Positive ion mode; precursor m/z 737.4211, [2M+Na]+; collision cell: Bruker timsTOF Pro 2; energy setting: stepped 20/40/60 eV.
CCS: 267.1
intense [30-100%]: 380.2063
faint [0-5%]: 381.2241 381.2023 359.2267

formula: C19H27N5O2
